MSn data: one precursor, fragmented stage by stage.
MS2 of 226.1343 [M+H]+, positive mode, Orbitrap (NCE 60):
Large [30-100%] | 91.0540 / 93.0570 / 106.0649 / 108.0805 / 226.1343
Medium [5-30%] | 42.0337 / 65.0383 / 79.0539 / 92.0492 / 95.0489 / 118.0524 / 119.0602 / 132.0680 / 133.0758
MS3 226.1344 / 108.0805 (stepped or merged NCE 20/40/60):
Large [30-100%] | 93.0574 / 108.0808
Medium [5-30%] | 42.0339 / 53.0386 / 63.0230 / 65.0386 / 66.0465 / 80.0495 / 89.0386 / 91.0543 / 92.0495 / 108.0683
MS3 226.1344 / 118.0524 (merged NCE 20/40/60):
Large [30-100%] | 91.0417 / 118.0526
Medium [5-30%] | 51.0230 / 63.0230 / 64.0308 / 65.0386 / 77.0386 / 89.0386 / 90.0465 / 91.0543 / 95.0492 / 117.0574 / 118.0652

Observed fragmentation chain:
C14H16N3+, minus C7H10N gives C7H6N2+
formula	C14H15N3
smiles	Cc1cc(C2CC2)nc(Nc2ccccc2)n1
name	Cyprodinil
